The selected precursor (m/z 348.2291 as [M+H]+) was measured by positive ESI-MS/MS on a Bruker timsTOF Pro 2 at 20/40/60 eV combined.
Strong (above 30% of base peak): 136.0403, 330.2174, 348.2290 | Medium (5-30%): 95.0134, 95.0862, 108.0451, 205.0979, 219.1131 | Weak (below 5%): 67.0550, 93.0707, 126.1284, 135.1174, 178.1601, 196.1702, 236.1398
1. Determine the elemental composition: C19H29N3O3
2. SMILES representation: Cn1cc(C(=O)NC2CCN(CC3(O)CCCCC3)CC2)ccc1=O
